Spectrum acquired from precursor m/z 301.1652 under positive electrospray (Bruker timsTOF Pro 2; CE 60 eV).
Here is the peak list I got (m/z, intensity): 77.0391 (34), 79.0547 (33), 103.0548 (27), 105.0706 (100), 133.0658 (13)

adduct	[M+H]+
formula	C16H20N4O2
groups	amide; benzene ring; piperidine
smiles	Cc1cccc(C(=O)N2CCC(c3nc(=O)[nH][nH]3)CC2)c1C
name	5-[1-(2,3-dimethylbenzoyl)piperidin-4-yl]-2,3-dihydro-1H-1,2,4-triazol-3-one
